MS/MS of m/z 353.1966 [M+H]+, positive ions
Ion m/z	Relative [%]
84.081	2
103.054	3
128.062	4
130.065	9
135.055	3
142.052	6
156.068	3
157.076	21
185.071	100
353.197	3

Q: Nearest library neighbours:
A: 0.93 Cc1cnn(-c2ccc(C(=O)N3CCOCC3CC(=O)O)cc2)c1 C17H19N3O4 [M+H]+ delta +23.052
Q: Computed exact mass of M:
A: 352.1899
Q: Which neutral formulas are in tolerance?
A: C20H24N4O2 (-1.7 ppm), C15H24F4N4O (+2.0 ppm), C11H26FN8O2P (-2.0 ppm), C15H27F3N4S (-4.3 ppm), C14H30Cl2N6 (-4.5 ppm); 21 CHNOPSFCl formulas within 5 ppm
Q: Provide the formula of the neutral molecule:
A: C20H24N4O2
Q: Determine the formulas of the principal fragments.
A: 185.071 C11H9N2O+; 157.076 C10H9N2+; 130.065 C9H8N+
Q: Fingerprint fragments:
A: 84.081 = tetrahydropyridinium (piperidine type)
Q: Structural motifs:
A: amide, benzene ring, piperidine, pyrazole
Q: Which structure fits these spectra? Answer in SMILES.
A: N1(C(=O)c2ccc(-n3cc(C)cn3)cc2)CCC(NC(=O)C2CC2)CC1
Q: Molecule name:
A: N-{1-[4-(4-methyl-1H-pyrazol-1-yl)benzoyl]piperidin-4-yl}cyclopropanecarboxamide
Q: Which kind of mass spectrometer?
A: Orbitrap ID-X
Q: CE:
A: merged NCE 20/30/60
